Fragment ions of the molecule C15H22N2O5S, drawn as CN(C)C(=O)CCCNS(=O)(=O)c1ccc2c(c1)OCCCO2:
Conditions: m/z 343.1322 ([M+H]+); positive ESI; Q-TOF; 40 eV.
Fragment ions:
over 30%:
114.0921 [C6H12NO+] 149.0602 [C9H9O2+]
5 to 30%:
72.0457 [C3H6NO+] 107.0137 [C6H3O2+] 113.1082 [C6H13N2+] 165.0554 177.0676 [C6H13N2O2S+]
up to 5%:
91.0553 [C7H7+] 197.0270 [C9H9O3S+] 213.0225 [C9H9O4S+]
